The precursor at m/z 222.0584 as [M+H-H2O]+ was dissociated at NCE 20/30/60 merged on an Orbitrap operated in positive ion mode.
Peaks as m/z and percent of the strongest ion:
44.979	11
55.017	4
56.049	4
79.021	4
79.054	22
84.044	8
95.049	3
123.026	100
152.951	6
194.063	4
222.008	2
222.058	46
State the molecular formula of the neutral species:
C11H13NO3S
Resolved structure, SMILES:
c12sccc1CN(C(=O)CCC(=O)O)CC2
